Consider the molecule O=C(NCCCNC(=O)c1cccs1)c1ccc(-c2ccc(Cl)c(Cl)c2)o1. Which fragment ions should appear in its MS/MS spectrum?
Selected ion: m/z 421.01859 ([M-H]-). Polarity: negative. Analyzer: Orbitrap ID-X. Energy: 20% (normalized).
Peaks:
dominant (over 30%): 41.99797 [CNO-] 209.03798 421.01636
intermediate (5 to 30%): 337.01498 [C15H11Cl2N2O3-]
